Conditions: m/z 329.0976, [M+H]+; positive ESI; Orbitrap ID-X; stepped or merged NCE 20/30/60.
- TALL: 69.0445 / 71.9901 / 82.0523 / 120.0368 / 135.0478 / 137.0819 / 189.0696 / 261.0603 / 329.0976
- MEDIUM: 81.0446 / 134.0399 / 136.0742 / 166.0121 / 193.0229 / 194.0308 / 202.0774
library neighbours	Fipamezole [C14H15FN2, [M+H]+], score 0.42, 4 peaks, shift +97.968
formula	C15H13FN6S
fragments	261.0603 C12H10FN4S+; 82.0523 C4H6N2+; 81.0446 C4H5N2+; 69.0445 C3H5N2+
smiles	Fc1ccc(-c2cn3nc(NCCn4ccnc4)sc3n2)cc1
